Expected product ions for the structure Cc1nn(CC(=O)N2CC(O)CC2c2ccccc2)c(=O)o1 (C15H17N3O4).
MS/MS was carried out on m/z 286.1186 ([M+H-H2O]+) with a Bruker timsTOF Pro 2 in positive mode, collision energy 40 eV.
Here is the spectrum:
129.071 100; 128.063 85; 133.100 20; 105.071 15; 127.054 14; 146.098 10; 145.090 7
